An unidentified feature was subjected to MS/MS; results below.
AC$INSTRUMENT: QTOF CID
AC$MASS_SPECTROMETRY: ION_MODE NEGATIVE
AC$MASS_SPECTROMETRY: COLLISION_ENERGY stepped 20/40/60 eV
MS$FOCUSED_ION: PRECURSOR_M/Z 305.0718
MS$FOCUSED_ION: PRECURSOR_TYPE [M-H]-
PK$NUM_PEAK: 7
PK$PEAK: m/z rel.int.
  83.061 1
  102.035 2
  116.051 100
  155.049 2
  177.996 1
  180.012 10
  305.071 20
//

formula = C13H14N4O3S
name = 2-{[(5-hydroxy-4-propyl-4H-1,2,4-triazol-3-yl)sulfonyl]methyl}benzonitrile
smiles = CCCn1c(O)nnc1S(=O)(=O)Cc1ccccc1C#N
